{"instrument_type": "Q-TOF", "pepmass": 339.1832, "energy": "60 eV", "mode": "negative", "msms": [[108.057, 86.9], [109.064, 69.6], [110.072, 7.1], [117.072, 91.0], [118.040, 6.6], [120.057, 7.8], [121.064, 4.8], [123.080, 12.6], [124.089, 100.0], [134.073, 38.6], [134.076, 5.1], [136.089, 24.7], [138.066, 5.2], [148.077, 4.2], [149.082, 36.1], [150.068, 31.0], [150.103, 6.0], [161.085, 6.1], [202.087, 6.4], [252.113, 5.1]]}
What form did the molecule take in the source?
[M-H]-
Ion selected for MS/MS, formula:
C19H23N4O2-
Main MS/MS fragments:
124.089 C6H10N3-, 117.072 C9H9-, 108.057 C5H6N3-
Neutral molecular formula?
C19H24N4O2
Calculate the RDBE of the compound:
10
Predicted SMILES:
CC(C)c1n[nH]c(C2CN(C(=O)c3ccc4c(c3)CCC4)CCO2)n1
